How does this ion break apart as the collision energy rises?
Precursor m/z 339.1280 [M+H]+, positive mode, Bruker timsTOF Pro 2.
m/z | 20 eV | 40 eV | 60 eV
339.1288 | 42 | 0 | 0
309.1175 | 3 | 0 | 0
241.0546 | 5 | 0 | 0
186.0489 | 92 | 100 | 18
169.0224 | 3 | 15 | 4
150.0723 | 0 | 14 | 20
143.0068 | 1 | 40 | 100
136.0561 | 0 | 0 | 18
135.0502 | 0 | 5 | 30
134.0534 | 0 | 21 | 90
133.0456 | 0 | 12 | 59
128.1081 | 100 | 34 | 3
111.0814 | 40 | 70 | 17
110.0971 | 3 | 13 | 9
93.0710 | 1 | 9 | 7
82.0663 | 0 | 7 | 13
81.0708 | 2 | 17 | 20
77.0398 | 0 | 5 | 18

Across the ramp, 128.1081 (C7H14NO+) is the base peak at the low end and 143.0068 (C7H5ClF+) at the high end.
What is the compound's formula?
C17H20ClFN2O2
Output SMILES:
O=C(NC1CC1c1c(F)cccc1Cl)NC1CC12CCOCC2
What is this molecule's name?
3-[(1R,2S)-2-(2-chloro-6-fluorophenyl)cyclopropyl]-1-{6-oxaspiro[2.5]octan-1-yl}urea
